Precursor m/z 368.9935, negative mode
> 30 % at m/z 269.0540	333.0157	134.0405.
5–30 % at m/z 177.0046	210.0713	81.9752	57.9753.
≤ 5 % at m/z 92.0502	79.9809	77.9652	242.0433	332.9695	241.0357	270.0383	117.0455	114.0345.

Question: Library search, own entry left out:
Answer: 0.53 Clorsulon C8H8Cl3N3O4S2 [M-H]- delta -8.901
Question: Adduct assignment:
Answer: [M+Cl]-
Question: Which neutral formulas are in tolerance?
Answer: C12H15ClF4S2 (+0.3 ppm), C15H11FN2O2S2 (-1.5 ppm), C9H10F4N2O5S (-1.7 ppm), C11H20Cl2O3S2 (+3.0 ppm), C13H2F4N6O (+4.4 ppm); 60 CHNOPSFCl formulas within 5 ppm
Question: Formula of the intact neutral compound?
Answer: C15H11FN2O2S2
Question: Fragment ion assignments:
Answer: 333.0157 C15H10FN2O2S2-, 81.9752 C3NS-
Question: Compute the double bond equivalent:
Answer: 11
Question: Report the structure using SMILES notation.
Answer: NS(=O)(=O)c1ccc(-c2sncc2-c2ccc(F)cc2)cc1
Question: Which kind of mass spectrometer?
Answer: Orbitrap ID-X, MSn scans merged into one pseudo-MS2
Question: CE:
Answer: NCE 15/20/40/60 merged
